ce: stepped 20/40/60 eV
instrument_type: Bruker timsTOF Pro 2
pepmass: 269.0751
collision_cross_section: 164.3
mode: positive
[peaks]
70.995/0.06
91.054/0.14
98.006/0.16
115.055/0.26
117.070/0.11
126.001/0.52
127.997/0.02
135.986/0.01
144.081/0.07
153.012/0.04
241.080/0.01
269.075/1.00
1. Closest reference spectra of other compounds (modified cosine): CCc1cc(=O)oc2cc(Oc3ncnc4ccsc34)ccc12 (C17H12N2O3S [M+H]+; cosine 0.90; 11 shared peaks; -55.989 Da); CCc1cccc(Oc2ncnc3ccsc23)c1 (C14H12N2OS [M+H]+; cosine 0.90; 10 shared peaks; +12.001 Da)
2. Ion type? [M+H]+
3. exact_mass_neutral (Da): 268.0670
4. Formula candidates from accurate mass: C10H15F2O4P (+0.8 ppm), C15H12N2OS (+2.9 ppm), C14H17ClOS (-3.9 ppm), C10H18FO3PS (-7.5 ppm); 33 CHNOPSFCl formulas within 10 ppm
5. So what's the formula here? C15H12N2OS
6. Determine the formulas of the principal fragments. 153.012 C6H5N2OS+; 117.070 C9H9+; 115.055 C9H7+; 91.054 C7H7+
7. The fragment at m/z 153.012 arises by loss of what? C9H8
8. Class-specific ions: 91.054 = benzyl/tropylium
9. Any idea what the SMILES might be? c1nc(Oc2ccc3c(c2)CCC3)c2sccc2n1
